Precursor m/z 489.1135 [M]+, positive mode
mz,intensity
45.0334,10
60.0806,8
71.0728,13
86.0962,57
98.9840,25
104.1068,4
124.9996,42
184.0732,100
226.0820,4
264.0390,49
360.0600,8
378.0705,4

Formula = C14H27N4O11P2+
Fragments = 264.0390 C5H16NO7P2+, 184.0732 C5H15NO4P+, 124.9996 C2H6O4P+, 98.9840 H4O4P+, 86.0962 C5H12N+
Diagnostic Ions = 184.0732 = phosphocholine head group, 104.1068 = choline, 60.0806 = protonated trimethylamine
Class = Pyrimidine ribonucleotides
Groups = alcohol, quaternary ammonium, phosphate, pyrimidine
Name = CDP-choline
Smiles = C[N+](C)(C)CCOP(=O)(O)OP(=O)(O)OCC1OC(n2ccc(N)nc2=O)C(O)C1O
Instrument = Orbitrap ID-X, MSn scans merged into one pseudo-MS2
Collision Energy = merged NCE 20/30/40/60
